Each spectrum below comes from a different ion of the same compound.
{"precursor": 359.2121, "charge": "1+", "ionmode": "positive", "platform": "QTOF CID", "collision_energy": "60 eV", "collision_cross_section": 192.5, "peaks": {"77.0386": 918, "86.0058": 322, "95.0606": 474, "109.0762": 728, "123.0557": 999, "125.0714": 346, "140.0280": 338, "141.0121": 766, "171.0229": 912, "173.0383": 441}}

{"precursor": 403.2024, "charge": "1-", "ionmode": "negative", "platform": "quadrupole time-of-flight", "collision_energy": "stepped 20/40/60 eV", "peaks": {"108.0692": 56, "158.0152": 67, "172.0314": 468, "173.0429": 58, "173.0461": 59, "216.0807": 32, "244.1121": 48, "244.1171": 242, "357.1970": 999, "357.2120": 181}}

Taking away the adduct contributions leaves 358.2048 from 359.2121 as [M+H]+, 358.2042 from 403.2024 as [M+HCOO]-.
MolecularFormula: C16H30N4O3S. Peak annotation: from the [M+HCOO]- precursor, 357.1970 C16H29N4O3S-, 244.1121 C10H18N3O2S-, 172.0314 C6H8N2O2S-, 158.0152 C5H6N2O2S-, 108.0692 C6H8N2-. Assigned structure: CCN(CC)S(=O)(=O)c1c(C)nn(CC(=O)NC(C)(C)CC)c1C.
